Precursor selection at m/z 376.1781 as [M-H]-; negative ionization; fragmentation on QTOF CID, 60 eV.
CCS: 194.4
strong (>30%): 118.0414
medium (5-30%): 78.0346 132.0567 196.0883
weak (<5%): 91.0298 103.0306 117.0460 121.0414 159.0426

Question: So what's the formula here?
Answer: C21H23N5O2
Question: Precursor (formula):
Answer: C21H22N5O2-
Question: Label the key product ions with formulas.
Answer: 196.0883 C12H10N3-; 132.0567 C7H6N3-; 118.0414 C6H4N3-; 91.0298 C5H3N2-; 78.0346 C5H4N-
Question: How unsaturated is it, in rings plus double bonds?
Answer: 13
Question: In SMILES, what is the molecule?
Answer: c1(C(=O)N2CCC(C3OCCC3Nc3ncccc3C#N)CC2)ccncc1
Question: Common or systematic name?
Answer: rac-2-{[(2R,3S)-2-[1-(pyridine-4-carbonyl)piperidin-4-yl]oxolan-3-yl]amino}pyridine-3-carbonitrile
